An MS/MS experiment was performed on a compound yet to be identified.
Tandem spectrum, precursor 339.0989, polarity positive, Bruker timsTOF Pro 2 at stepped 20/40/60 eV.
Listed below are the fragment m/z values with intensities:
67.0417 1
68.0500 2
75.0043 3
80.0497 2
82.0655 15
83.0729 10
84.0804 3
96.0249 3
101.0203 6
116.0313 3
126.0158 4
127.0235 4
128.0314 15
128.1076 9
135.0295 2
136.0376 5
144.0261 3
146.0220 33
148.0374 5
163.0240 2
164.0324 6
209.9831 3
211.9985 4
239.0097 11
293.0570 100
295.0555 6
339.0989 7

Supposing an [M+H]+ ion, M works out to 339.0989 - 1.0073 = 338.0916 Da.
Of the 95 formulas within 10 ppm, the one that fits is C13H17F3N2O3S (+1.3 ppm, RDBE 5).
Candidate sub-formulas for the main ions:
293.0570 C11H12F3N2O2S+, loss of ethanol (C2H6O)
239.0097 C7H6F3N2O2S+, loss of C6H12O
148.0374 C6H5F3N+, loss of C7H13NO3S
146.0220 C6H3F3N+, loss of C7H15NO3S
128.1076 C7H14NO+, loss of C6H4F3NO2S
83.0729 C5H9N+, loss of C8H9F3NO3S
82.0655 C5H8N+, loss of C8H10F3NO3S
Matched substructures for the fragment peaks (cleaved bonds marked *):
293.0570 *C1CCCN(S(=O)(=O)c2ccc(C(F)(F)F)nc2)C1
148.0374 *c1ccc(C(F)(F)F)nc1
146.0220 *c1ccc(C(F)(F)F)nc1
128.1076 *N1CCCC(OCC)C1
Confirmed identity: 5-[(3-ethoxypiperidin-1-yl)sulfonyl]-2-(trifluoromethyl)pyridine, C13H17F3N2O3S, CCOC1CCCN(S(=O)(=O)c2ccc(C(F)(F)F)nc2)C1
